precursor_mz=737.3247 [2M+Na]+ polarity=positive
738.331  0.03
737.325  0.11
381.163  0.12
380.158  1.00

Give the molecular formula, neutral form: C19H23N3O4
What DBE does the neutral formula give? 10
Which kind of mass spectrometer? Bruker timsTOF Pro 2
Energy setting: 20 eV
Collision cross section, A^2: 281.8
